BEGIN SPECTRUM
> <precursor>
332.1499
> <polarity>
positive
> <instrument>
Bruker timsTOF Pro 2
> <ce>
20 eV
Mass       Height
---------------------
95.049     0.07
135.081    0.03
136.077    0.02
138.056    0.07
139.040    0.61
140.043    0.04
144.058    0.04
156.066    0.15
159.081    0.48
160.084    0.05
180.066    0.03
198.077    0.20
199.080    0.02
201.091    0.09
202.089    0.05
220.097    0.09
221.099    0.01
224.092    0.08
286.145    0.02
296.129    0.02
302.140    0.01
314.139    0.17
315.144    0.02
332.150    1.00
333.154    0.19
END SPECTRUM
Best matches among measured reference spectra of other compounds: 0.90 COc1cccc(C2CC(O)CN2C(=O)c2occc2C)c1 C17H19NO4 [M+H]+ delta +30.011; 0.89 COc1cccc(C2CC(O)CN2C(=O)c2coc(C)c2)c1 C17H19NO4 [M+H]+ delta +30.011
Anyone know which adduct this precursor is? [M+H]+
Which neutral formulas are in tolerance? C10H23ClFN5O4 (+1.1 ppm), C18H21NO5 (+2.0 ppm), C12H22N5O4P (+5.1 ppm), C10H26ClN5O3S (-5.6 ppm), C9H20F3N7OS (+7.3 ppm); 44 CHNOPSFCl formulas within 10 ppm
Identify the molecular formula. C18H21NO5
What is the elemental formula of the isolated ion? C18H22NO5+
Exercise: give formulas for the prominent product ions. 314.139 C18H20NO4+; 224.092 C11H14NO4+; 220.097 C12H14NO3+; 198.077 C9H12NO4+; 159.081 C11H11O+; 156.066 C7H10NO3+; 139.040 C7H7O3+; 138.056 C7H8NO2+
Exam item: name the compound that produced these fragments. 1-[5-(hydroxymethyl)-3-methylfuran-2-carbonyl]-5-(3-methoxyphenyl)pyrrolidin-3-ol
Suggested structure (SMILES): COc1cccc(C2CC(O)CN2C(=O)c2oc(CO)cc2C)c1
